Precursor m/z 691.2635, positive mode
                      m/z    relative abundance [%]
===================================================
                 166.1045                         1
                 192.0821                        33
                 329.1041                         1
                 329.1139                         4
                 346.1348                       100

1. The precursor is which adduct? [2M+H]+
2. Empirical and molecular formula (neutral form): C18H17F2N3O2
3. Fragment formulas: 192.0821 C11H11FNO+
4. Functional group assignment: amide; aniline nitrogen; benzene ring; pyrrolidine; aryl fluoride
5. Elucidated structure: NC(=O)c1ccc(NC(=O)c2ccc(N3CCCC3)c(F)c2)cc1F
6. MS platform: Bruker timsTOF Pro 2
7. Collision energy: 20/40/60 eV combined
8. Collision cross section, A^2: 249.0
